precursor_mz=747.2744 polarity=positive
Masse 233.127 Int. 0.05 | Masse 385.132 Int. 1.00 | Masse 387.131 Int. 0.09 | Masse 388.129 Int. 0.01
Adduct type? [2M+Na]+
Formula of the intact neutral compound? C17H22N4O3S
Instrument: Bruker timsTOF Pro 2
CE: 40 eV
Collision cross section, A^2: 259.4
